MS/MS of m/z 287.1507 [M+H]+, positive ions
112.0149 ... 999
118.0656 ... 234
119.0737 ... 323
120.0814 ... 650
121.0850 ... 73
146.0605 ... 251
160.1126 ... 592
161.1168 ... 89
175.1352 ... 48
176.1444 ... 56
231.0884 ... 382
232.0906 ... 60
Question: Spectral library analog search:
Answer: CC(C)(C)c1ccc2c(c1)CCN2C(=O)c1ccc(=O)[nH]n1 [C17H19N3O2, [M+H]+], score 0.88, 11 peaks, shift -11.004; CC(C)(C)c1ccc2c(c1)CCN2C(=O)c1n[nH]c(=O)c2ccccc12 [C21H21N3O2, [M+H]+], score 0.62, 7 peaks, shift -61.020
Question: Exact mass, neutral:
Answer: 286.1430
Question: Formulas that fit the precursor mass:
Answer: C15H18N4O2 (+1.6 ppm), C9H24Cl2N6 (-1.8 ppm), C12H19FN4O3 (-2.4 ppm), C15H26OS2 (+3.2 ppm), C8H15FN10O (+7.0 ppm); 23 CHNOPSFCl formulas within 10 ppm
Question: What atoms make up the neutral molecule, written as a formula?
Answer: C15H18N4O2
Question: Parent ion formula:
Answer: C15H19N4O2+
Question: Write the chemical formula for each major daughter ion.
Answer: 231.0884 C11H11N4O2+, 176.1444 C12H18N+, 160.1126 C11H14N+, 146.0605 C9H8NO+, 120.0814 C8H10N+, 119.0737 C8H9N+, 118.0656 C8H8N+, 112.0149 C3H2N3O2+
Question: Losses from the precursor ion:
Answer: C4H8 (butene) to 231.0884
Question: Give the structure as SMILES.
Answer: CC(C)(C)c1ccc2c(c1)CCN2C(=O)c1nc(=O)[nH][nH]1
Question: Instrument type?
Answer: Bruker timsTOF Pro 2
Question: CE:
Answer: 40 eV
Question: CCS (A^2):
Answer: 171.8
